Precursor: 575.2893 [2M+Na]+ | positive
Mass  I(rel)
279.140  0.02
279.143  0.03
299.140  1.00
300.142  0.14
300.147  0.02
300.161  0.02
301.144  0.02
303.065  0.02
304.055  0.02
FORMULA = C13H17FN6
FRAGMENTS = 299.140 C13H17FN6Na+
INSTRUMENT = Bruker timsTOF Pro 2
COLLISION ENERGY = 20 eV
CCS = 246.6
